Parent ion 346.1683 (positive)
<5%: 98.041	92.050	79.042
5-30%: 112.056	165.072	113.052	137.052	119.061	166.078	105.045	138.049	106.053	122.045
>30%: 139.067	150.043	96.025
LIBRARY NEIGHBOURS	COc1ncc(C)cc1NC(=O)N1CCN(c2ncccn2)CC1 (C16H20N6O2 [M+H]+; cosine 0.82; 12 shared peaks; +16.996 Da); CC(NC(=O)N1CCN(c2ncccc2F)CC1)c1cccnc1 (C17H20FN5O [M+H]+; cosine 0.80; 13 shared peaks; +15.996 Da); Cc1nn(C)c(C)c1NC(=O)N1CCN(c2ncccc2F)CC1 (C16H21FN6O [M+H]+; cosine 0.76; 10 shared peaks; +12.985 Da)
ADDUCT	[M+H]+
NEUTRAL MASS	345.1601
FORMULA	C17H20FN5O2
FRAGMENTS	166.078 C8H9FN3+; 139.067 C7H8FN2+; 137.052 C7H6FN2+; 113.052 C5H6FN2+; 98.041 C5H5FN+; 96.025 C5H3FN+
SMILES	COc1ncc(C)cc1NC(=O)N1CCN(c2ncccc2F)CC1
INSTRUMENT	Bruker timsTOF Pro 2
COLLISION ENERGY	60 eV
CCS	172.7
